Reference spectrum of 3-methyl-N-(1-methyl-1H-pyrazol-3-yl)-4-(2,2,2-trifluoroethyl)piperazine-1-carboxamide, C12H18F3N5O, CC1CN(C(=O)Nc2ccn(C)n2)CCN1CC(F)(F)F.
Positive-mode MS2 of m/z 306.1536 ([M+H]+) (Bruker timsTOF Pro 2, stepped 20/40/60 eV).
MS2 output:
96.0562 [7] C4H6N3+; 106.0468 [5] C4H6F2N+; 124.0512 [100] C5H6N3O+; 126.0531 [11] C4H7F3N+; 183.1116 [59] C7H14F3N2+;
306.1544 [2] C12H19F3N5O+
